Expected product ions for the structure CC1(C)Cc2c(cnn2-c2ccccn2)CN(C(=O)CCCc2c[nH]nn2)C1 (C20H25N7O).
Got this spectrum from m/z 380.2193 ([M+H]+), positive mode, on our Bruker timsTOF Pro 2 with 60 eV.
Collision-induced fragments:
m/z: 200.119,172.088,171.080,170.072,158.072,157.064,149.109,146.075,145.077,143.061,137.120,131.062,122.098,120.056,118.053,110.072,82.065,80.050,78.034,67.042
intensity: 13.7,100.0,12.4,16.0,28.2,31.8,10.6,14.8,87.2,17.2,11.6,18.0,12.2,12.5,27.7,16.1,33.6,18.2,27.5,12.1
assignment: C12H14N3+,C10H10N3+,-,C10H8N3+,C9H8N3+,-,C9H13N2+,-,C9H9N2+,C9H7N2+,C9H15N+,-,C8H12N+,C6H6N3+,C7H6N2+,C5H8N3+,C5H8N+,C5H6N+,C5H4N+,C4H5N+
